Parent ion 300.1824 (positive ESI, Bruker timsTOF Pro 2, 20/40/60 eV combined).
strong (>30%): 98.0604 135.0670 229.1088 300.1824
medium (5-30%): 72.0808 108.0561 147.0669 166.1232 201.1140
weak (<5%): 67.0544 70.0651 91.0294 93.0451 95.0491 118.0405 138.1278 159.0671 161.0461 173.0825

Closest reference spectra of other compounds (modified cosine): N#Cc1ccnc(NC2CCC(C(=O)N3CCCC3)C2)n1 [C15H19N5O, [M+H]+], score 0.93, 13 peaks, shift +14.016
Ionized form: [M+H]+
Exact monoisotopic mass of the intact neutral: 299.1746
Suggest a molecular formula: C16H21N5O
Give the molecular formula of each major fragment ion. 229.1088 C12H13N4O+; 201.1140 C11H13N4+; 166.1232 C10H16NO+; 147.0669 C7H7N4+; 135.0670 C6H7N4+; 108.0561 C5H6N3+; 98.0604 C5H8NO+; 72.0808 C4H10N+
Losses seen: C4H9N (pyrrolidine) to 229.1088
Identified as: 6-methyl-2-{[(1S,3R)-3-(pyrrolidine-1-carbonyl)cyclopentyl]amino}pyrimidine-4-carbonitrile
Write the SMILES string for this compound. Cc1cc(C#N)nc(NC2CCC(C(=O)N3CCCC3)C2)n1
